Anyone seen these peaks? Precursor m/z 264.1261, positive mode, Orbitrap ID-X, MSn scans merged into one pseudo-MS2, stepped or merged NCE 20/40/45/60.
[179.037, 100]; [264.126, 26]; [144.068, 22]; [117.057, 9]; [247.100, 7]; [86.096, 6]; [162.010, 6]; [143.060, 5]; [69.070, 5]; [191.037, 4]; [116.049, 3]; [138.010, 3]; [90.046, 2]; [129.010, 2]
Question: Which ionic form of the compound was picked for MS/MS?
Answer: [M+H]+
Question: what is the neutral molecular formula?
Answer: C14H18ClN3
Question: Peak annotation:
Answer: 247.100 C14H16ClN2+, 179.037 C9H8ClN2+, 162.010 C9H5ClN+, 144.068 C9H8N2+, 86.096 C5H12N+
Question: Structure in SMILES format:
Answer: C(N)CCC(C)Nc1ccnc2cc(Cl)ccc12
Question: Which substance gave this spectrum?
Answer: Didesethyl Chloroquine
